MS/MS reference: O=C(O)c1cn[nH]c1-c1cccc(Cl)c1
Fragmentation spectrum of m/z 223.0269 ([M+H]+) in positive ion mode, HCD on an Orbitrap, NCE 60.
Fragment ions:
Product m/z	rel. int.	ion
40.018	0.06
75.023	0.06	C6H3+
111.000	0.08	C6H4Cl+
114.034	0.11
115.042	0.04
117.057	0.07
122.999	0.37
129.010	0.47
138.010	0.18
139.006	0.41
142.052	0.17	C9H6N2+
149.015	0.32
150.010	1.00
162.010	0.07	C9H5ClN+
163.990	0.09
168.021	0.04
170.048	0.06	C10H6N2O+
178.005	0.91
205.016	0.26	C10H6ClN2O+
